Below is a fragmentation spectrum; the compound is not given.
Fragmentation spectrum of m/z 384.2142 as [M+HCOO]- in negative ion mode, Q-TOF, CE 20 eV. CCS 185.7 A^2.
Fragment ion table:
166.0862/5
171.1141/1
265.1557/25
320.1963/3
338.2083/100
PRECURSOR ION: C18H30N3O6-
FRAGMENTS: 338.2083 C17H28N3O4-; 320.1963 C17H26N3O3-; 265.1557 C14H21N2O3-; 166.0862 C9H12NO2-
NEUTRAL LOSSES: CH2O2 (formic acid from the adduct) to 338.2083
FORMULA: C17H29N3O4
GROUPS: amide, alcohol, piperidine
SMILES: CNC(=O)CC1(O)CCCN(C(=O)C2(NC(C)=O)CCCCC2)C1
